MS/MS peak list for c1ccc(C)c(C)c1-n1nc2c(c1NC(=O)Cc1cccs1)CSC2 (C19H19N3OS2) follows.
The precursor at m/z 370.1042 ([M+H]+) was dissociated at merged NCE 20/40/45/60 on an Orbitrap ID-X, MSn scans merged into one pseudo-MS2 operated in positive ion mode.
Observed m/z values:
53.0385, 7
97.0103, 26 [C5H5S+]
130.0649, 8
131.0727, 12
146.0962, 7
158.0835, 6
159.0913, 8
160.0992, 6
173.1071, 44
196.0991, 4 [C13H12N2+]
200.1180, 5 [C12H14N3+]
212.1180, 5 [C13H14N3+]
229.0793, 15 [C13H13N2S+]
246.1058, 22 [C13H16N3S+]
272.0851, 38 [C14H14N3OS+]
370.1035, 100 [C19H20N3OS2+]
